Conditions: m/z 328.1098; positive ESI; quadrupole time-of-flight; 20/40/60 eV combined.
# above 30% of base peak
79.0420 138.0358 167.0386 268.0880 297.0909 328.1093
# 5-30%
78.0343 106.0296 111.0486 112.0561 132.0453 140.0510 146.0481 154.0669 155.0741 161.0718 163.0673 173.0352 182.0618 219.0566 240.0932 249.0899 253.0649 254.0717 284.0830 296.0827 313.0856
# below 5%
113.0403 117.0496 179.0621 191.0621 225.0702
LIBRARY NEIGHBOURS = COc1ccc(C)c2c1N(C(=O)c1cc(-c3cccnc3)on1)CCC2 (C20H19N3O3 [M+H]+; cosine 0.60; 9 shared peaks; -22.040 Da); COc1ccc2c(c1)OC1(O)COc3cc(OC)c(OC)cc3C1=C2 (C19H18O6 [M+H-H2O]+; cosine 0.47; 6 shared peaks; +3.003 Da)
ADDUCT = [M+H]+
FORMULA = C17H14FN3O3
FRAGMENTS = 297.0909 C16H12FN3O2+; 268.0880 C15H11FN3O+; 167.0386 C8H6FNO2+; 138.0358 C7H5FNO+; 79.0420 C5H5N+
RDBE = 12
SMILES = COc1cc(F)ccc1N(C)C(=O)c1cc(-c2cccnc2)on1
NAME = N-(4-fluoro-2-methoxyphenyl)-N-methyl-5-(pyridin-3-yl)-1,2-oxazole-3-carboxamide
